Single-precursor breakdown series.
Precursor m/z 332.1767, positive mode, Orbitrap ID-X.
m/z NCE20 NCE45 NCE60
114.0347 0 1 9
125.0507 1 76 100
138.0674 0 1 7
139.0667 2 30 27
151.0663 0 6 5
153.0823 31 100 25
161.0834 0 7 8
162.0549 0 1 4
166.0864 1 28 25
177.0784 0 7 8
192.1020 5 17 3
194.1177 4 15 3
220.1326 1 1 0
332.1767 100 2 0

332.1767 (C18H23FN3O2+) rules the low-energy spectrum, and 125.0507 (C6H6FN2+) rules the high-energy one.
Adduct	[M+H]+
Fragments	194.1177 C11H16NO2+; 192.1020 C11H14NO2+; 166.0864 C9H12NO2+; 153.0823 C8H10FN2+; 139.0667 C7H8FN2+; 125.0507 C6H6FN2+
Formula	C18H22FN3O2
Smiles	COc1cc(OC)cc(N2CCCN(c3cccc(F)n3)CC2)c1
